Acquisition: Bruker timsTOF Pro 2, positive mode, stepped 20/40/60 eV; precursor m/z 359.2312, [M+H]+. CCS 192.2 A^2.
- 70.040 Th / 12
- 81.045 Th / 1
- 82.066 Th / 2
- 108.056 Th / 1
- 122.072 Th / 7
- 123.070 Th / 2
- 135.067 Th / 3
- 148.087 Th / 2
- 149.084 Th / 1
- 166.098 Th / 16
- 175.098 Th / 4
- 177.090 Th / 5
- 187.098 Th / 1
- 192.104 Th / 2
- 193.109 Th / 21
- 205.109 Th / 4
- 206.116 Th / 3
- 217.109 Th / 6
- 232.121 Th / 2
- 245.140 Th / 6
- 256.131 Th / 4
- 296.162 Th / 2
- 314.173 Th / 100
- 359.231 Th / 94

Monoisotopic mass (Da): 358.2230
Formulas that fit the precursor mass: C17H26N8O (+2.7 ppm), C12H26F4N8 (+6.3 ppm), C10H31N8O4P (+9.3 ppm), C11H31FN8O2S (-9.9 ppm); 29 CHNOPSFCl formulas within 10 ppm
Suggest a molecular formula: C17H26N8O
Substructures: alcohol; tertiary amine; pyrrolidine; pyrimidine
Deduced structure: CN(C)CC1CC(O)CN1c1cc(NCC2(n3nccn3)CC2)ncn1
